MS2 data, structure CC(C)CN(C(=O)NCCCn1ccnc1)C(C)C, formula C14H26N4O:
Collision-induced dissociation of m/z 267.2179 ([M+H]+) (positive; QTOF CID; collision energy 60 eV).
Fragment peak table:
strong (>30%): 69.0453 101.0714 152.0826 157.1342
medium (5-30%): 73.0399 84.0443 100.0784 113.0724
